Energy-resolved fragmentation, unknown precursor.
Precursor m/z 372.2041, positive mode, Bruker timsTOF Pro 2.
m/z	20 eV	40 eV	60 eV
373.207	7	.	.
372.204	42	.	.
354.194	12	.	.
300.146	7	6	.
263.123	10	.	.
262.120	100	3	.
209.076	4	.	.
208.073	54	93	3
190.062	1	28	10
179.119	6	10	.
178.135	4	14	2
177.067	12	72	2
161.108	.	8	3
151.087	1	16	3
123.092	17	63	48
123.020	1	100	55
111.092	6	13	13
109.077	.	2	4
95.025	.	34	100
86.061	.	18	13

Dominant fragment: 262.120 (C13H16N3O3+) at low energy, 95.025 (C4H3N2O+) at high energy.
Note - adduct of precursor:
[M+H]+
Exercise: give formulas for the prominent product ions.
354.194 C19H24N5O2+, 262.120 C13H16N3O3+, 208.073 C9H10N3O3+, 190.062 C9H8N3O2+, 178.135 C10H16N3+, 177.067 C9H9N2O2+, 151.087 C8H11N2O+, 123.092 C7H11N2+
What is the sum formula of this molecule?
C19H25N5O3
Structure, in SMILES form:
Cc1nn(C)c(C)c1C1OCCC1NC(=O)c1cnc(OCC2CC2)cn1
